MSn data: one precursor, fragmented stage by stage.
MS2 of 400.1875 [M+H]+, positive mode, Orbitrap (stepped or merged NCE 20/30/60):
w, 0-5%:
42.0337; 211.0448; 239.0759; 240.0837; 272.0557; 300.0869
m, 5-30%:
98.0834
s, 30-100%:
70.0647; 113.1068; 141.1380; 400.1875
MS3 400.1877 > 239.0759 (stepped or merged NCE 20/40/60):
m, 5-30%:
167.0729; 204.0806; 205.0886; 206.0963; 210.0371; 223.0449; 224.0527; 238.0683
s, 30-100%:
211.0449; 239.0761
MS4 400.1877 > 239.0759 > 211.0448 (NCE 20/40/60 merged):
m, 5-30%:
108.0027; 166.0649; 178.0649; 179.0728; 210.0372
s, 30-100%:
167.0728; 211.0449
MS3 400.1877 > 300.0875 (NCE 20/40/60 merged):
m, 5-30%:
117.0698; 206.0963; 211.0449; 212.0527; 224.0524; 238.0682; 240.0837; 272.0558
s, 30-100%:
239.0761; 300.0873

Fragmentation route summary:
C22H30N3S2+ -(C7H17N2S)-> C15H13NS+ -(C2H4)-> C13H9NS+
C22H30N3S2+ -(C5H12N2)-> C17H18NS2+
Formula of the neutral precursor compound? C22H29N3S2
Can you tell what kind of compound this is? Phenothiazines
Inferred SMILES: C1CN(C)CCN1CCCN1c2ccccc2Sc2ccc(SCC)cc21
Q: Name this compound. thiethylperazine
